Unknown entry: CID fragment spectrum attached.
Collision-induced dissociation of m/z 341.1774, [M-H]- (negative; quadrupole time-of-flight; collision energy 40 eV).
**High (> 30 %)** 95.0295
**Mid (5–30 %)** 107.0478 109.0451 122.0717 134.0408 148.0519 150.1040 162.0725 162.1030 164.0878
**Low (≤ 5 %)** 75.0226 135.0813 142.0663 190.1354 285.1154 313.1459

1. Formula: C19H23FN4O
2. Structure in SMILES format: Cn1nc(C2CCC2)cc1NC(=O)N(Cc1cccc(F)c1)C1CC1
